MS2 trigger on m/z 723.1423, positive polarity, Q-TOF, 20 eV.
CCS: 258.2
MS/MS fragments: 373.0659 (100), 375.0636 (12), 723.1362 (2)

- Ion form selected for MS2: [2M+Na]+
- What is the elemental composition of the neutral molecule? C16H18N2O3S2
- Unsaturation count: 9
